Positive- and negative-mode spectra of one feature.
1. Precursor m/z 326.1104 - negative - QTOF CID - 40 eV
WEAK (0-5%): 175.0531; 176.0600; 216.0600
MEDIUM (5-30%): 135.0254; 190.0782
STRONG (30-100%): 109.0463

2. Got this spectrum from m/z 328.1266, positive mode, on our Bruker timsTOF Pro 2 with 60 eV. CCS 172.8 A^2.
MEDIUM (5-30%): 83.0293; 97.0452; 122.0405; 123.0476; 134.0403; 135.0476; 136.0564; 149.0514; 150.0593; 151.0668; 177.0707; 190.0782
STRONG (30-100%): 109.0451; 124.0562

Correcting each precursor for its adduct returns 327.1177 from 326.1104 as [M-H]-, 327.1193 from 328.1266 as [M+H]+.
formula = C18H15F2N3O
fragments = from the [M-H]- precursor, 190.0782 C10H9FN3-, 135.0254 C8H4FO-, 109.0463 C7H6F-
smiles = Cn1cnc(-c2ccc(F)cc2)c1NC(=O)Cc1ccc(F)cc1
